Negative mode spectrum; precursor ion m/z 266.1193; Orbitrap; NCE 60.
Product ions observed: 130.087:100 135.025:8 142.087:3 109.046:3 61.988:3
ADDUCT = [M-H]-
CANDIDATE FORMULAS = C12H20F3NS (-1.0 ppm), C14H18FNO3 (-1.9 ppm), C8H19FN5O2P (+2.0 ppm); 10 CHNOPSFCl formulas within 5 ppm
FORMULA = C14H18FNO3
SMILES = CC(CC)N(CC(=O)O)C(=O)Cc1ccccc1F
